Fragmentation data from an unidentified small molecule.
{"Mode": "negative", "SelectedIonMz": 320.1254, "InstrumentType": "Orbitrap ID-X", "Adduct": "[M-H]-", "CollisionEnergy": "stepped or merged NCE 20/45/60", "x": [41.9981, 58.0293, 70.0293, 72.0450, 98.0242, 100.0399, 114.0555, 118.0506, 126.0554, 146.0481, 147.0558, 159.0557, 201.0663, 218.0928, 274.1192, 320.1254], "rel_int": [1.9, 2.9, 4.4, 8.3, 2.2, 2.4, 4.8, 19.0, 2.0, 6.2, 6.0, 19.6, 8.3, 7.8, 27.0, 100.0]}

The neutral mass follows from [M-H]- as 320.1254 + 1.0073 = 321.1327 Da.
We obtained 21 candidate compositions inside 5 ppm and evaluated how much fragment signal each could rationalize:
C15H19N3O5 +0.6 ppm, 100%
C11H23F3NO4P +3.1 ppm, 92%
C10H20ClN7O3 +3.3 ppm, 74%
Fragments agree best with C15H19N3O5, which has 8 rings plus double bonds and a +0.6 ppm error.
Fragment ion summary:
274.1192 C14H16N3O3-, loss of formic acid (or H2O + CO) (CH2O2)
201.0663 C11H9N2O2-, loss of C4H9NO3
159.0557 C9H7N2O-, loss of C6H11NO4
118.0506 C4H8NO3-, loss of C11H10N2O2
72.0450 C3H6NO-, loss of C12H12N2O4
Which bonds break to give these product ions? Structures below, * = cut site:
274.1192 *C(C)(O)CNC(=O)CCCc1ccc2[nH]c(=O)[nH]c2c1
201.0663 *C(=O)CCCc1ccc2[nH]c(=O)[nH]c2c1
159.0557 *CCc1ccc2[nH]c(=O)[nH]c2c1
118.0506 *NCC(C)(O)C(=O)O
Confirmed: CC(O)(CNC(=O)CCCc1ccc2[nH]c(=O)[nH]c2c1)C(=O)O (C15H19N3O5).
